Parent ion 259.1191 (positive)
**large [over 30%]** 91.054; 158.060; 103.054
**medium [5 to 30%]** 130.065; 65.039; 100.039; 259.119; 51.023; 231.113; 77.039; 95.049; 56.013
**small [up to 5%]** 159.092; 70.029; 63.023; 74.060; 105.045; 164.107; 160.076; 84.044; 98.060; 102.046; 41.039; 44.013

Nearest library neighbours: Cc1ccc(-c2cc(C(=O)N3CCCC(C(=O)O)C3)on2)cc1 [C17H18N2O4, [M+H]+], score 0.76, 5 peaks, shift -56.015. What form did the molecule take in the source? [M+H]+. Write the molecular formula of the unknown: C13H14N4O2. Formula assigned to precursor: C13H15N4O2+. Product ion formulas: 100.039 C4H6NO2+, 91.054 C7H7+, 77.039 C6H5+, 56.013 C2H2NO+. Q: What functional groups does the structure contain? amide; alcohol; benzene ring. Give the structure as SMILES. C1(O)CN(C(=O)c2cn(Cc3ccccc3)nn2)C1. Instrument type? Orbitrap ID-X, MSn scans merged into one pseudo-MS2. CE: merged NCE 15/20/40/60.
